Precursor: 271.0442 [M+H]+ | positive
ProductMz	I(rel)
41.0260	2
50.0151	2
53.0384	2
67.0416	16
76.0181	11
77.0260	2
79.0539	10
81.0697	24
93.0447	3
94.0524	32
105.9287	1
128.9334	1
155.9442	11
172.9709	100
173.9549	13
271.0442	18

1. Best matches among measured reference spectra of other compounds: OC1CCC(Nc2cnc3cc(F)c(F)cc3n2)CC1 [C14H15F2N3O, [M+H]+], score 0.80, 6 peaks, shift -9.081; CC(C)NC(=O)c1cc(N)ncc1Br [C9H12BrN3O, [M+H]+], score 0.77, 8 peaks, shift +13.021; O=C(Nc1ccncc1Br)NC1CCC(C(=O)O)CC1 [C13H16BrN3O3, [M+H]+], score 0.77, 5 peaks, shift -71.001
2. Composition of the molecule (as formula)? C11H15BrN2O
3. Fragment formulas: 172.9709 C5H6BrN2+, 155.9442 C5H3BrN+, 94.0524 C5H6N2+, 81.0697 C6H9+, 67.0416 C4H5N+
4. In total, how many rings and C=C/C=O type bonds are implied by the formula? 5
5. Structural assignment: c1cc(Br)cnc1NC1CCC(O)CC1
6. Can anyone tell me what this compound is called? (1r,4r)-4-((5-bromopyridin-2-yl)amino)cyclohexanol
7. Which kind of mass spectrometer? Orbitrap ID-X, MSn scans merged into one pseudo-MS2
8. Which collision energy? NCE 20/30/40/60 merged
